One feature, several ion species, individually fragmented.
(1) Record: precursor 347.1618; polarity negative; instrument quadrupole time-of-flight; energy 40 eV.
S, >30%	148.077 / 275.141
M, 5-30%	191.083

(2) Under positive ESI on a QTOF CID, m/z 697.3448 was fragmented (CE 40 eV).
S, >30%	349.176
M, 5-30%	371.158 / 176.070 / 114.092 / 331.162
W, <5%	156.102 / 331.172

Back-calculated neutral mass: 348.1691 from 347.1618 as [M-H]-, 348.1688 from 697.3448 as [2M+H]+.
Question: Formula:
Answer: C18H24N2O5
Question: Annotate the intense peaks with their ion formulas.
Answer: from the [M-H]- precursor, 275.141 C15H19N2O3-; 191.083 C10H11N2O2-; 148.077 C9H10NO-
Question: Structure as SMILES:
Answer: CC(=O)NCc1ccc(C(=O)N(CCC(=O)O)CC2CCCO2)cc1
Question: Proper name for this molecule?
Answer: 3-{1-[4-(acetamidomethyl)phenyl]-N-[(oxolan-2-yl)methyl]formamido}propanoic acid
